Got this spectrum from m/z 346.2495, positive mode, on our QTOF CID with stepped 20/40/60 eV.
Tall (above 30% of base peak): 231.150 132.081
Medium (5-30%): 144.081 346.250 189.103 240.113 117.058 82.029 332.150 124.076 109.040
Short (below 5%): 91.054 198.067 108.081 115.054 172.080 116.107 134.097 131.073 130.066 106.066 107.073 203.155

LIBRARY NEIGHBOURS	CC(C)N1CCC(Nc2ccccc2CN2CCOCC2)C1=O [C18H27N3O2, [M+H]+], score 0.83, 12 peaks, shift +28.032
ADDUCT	[M+H]+
CANDIDATE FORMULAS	C20H31N3O2 (+1.7 ppm), C15H32ClN7 (+4.2 ppm), C17H32F5N (-9.5 ppm); 15 CHNOPSFCl formulas within 10 ppm
FORMULA	C20H31N3O2
SMILES	CC(C)N1CCC(Nc2ccccc2CN2CCC(CO)CC2)C1=O
